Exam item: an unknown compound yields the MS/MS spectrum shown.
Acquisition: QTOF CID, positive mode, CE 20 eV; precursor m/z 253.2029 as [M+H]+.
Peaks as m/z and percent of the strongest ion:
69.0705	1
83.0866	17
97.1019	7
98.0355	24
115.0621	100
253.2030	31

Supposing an [M+H]+ ion, M works out to 253.2029 - 1.0073 = 252.1956 Da.
The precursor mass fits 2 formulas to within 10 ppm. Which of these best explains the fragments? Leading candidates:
C10H25FN4O2 -2.1 ppm, 16%
C13H24N4O +2.4 ppm, 100%
Final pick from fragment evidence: C13H24N4O, at +2.4 ppm, RDBE 4.
Peak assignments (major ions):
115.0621 C3H7N4O+, loss of C10H18
98.0355 C3H4N3O+, loss of C10H21N
97.1019 C7H13+, loss of C6H12N4O
83.0866 C6H11+, loss of C7H14N4O
The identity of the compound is CC(C)CCC1CCCC1NCc1nc(=O)[nH][nH]1, formula C13H24N4O.
FYI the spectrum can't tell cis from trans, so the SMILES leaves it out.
